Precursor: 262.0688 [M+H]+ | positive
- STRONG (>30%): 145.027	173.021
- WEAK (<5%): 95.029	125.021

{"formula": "C11H10F3NO3", "smiles": "C(F)(F)c1ccc(F)c(C(=O)NC(C)C(=O)O)c1", "name": "(2R)-2-{[5-(difluoromethyl)-2-fluorophenyl]formamido}propanoic acid", "instrument": "Bruker timsTOF Pro 2", "collision_energy": "40 eV", "ccs": "151.7"}
